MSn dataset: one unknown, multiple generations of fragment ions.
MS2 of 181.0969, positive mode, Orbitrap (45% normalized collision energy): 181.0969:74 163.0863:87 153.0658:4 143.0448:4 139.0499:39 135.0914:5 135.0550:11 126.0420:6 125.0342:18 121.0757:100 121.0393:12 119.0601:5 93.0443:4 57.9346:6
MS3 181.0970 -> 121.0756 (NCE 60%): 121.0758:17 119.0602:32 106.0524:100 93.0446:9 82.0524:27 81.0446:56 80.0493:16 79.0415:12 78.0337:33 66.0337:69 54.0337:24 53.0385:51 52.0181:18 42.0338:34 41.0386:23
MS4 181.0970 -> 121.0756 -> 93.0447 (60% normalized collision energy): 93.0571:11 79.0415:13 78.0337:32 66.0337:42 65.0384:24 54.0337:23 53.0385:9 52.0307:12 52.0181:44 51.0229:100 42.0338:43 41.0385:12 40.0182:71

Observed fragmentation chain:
C9H13N2O2+ -(C2H4O2)-> C7H9N2+ -(C2H4)-> C5H5N2+
ADDUCT: [M+H]+
FORMULA: C9H12N2O2
SMILES: CC1CCCc2ncc(C(=O)O)n21
